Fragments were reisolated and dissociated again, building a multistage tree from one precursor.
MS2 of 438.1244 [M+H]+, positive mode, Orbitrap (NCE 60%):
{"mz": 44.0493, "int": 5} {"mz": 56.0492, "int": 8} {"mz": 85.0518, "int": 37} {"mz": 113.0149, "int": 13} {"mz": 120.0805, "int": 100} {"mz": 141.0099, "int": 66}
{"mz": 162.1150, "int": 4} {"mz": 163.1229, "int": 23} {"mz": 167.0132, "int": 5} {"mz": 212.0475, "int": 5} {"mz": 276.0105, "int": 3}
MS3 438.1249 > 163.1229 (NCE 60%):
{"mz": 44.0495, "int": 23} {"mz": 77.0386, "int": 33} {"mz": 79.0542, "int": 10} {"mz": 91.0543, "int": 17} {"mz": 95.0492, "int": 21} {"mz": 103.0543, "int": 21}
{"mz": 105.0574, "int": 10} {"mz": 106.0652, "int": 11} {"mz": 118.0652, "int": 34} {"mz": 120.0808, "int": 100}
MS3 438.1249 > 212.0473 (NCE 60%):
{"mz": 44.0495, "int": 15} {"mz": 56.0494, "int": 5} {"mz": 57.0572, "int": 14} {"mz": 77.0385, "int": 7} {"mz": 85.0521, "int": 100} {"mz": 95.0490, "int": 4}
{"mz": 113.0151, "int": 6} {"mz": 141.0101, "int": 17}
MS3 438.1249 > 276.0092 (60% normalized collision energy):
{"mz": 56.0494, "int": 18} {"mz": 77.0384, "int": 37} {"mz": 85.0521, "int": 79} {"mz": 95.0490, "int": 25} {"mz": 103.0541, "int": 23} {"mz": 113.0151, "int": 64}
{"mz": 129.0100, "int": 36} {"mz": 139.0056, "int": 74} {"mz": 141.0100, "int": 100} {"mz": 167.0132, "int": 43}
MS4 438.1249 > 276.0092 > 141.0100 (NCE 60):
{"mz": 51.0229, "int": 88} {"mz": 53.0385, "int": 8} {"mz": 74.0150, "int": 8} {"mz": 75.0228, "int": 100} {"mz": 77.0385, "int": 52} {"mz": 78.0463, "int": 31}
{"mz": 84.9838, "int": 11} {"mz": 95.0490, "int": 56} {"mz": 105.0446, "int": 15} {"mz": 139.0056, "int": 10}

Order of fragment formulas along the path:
C20H25ClN3O4S+ -(C10H10ClNO4S)-> C10H15N2+
C20H25ClN3O4S+ -(C10H14N2O2S)-> C10H11ClNO2+
C20H25ClN3O4S+ -(C10H14N2)-> C10H11ClNO4S+ -(C3H5NO3S)-> C7H6ClO+
- Formula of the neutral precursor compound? C20H24ClN3O4S
- SMILES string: O=C(COc1ccc(Cl)cc1)NCCS(=O)(=O)N1CCN(c2ccccc2)CC1
